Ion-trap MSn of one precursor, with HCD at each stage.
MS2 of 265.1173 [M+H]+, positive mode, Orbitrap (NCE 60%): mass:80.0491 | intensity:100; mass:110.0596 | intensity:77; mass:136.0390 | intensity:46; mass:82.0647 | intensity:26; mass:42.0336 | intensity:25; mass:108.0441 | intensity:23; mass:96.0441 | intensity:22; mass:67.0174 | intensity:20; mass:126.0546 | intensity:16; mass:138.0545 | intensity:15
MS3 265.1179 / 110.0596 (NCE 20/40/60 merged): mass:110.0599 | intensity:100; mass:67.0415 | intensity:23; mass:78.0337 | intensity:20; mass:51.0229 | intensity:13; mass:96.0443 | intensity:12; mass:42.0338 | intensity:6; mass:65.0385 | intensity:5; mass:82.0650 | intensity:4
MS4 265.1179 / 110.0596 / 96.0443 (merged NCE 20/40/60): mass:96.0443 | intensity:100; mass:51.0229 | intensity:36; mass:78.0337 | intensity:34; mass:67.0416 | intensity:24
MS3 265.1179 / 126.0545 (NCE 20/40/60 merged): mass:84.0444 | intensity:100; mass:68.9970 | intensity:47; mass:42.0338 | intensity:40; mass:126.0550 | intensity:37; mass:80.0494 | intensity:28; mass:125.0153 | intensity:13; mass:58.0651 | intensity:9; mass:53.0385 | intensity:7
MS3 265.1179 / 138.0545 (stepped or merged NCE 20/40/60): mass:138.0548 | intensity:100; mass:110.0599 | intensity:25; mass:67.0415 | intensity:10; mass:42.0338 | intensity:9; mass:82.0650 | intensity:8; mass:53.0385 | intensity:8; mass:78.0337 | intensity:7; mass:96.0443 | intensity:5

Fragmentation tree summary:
C13H17N2O4+, minus C7H9NO3 gives C6H8NO+, minus CH2 gives C5H6NO+
C13H17N2O4+, minus C7H9NO2 gives C6H8NO2+
C13H17N2O4+, minus C6H9NO2 gives C7H8NO2+
Question: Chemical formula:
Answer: C13H16N2O4
Question: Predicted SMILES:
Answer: O=C(c1ccn(C)c(=O)c1)N1CCC(C(=O)O)CC1
